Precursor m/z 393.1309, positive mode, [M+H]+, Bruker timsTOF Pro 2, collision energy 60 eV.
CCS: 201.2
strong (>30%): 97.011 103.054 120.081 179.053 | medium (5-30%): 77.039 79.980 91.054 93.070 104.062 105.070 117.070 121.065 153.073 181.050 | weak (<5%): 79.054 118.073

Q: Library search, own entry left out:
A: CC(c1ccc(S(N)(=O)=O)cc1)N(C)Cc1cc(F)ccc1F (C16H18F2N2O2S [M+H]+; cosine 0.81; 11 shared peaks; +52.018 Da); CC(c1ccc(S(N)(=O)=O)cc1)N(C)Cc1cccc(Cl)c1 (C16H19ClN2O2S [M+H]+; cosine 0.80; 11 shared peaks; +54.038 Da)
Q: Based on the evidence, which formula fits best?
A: C19H24N2O3S2
Q: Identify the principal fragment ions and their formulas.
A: 179.053 C10H11OS+, 153.073 C9H13S+, 105.070 C8H9+, 104.062 C8H8+, 103.054 C8H7+, 97.011 C5H5S+, 91.054 C7H7+, 77.039 C6H5+
Q: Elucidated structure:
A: CC(c1ccc(S(N)(=O)=O)cc1)N(C)C(=O)c1cc2c(s1)CCCCC2
